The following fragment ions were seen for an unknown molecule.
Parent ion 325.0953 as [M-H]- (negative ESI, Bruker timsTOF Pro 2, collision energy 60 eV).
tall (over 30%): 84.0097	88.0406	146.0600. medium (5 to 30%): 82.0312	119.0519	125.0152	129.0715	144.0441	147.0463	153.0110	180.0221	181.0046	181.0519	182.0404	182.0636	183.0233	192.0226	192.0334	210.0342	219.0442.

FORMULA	C15H19ClN2O4
SMILES	Cc1ccc(C(=O)N2CC(O)C(N(C)CC(=O)O)C2)cc1Cl
